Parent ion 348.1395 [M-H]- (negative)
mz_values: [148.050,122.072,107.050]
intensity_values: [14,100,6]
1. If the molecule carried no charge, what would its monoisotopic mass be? 349.1460
2. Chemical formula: C17H23N3O3S
3. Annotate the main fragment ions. 148.050 C7H6N3O-; 122.072 C6H8N3-; 107.050 C7H7O-
4. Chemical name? 2-(cyclopent-2-en-1-yl)-N-[3-cyclopropyl-1-(1,1-dioxo-1lambda6-thiolan-3-yl)-1H-pyrazol-5-yl]acetamide
5. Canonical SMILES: c1c(C2CC2)nn(C2CCS(=O)(=O)C2)c1NC(=O)CC1C=CCC1
6. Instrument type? Bruker timsTOF Pro 2
7. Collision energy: 60 eV
8. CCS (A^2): 197.7
